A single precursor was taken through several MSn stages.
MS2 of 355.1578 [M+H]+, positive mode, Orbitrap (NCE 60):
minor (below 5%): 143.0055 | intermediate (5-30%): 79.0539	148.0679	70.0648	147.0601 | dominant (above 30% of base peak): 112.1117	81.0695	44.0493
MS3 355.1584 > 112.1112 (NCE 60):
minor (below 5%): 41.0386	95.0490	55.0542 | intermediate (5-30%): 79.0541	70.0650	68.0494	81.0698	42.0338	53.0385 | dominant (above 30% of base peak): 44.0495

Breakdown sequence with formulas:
C18H25ClFN2O2+ -(C11H11ClFNO2)-> C7H14N+
What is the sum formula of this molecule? C18H24ClFN2O2. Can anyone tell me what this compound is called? 3-[3-(3-chloro-4-fluorophenyl)cyclobutyl]-1-[(1-hydroxycyclopentyl)methyl]-1-methylurea. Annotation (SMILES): CN(CC1(O)CCCC1)C(=O)NC1CC(c2ccc(F)c(Cl)c2)C1.
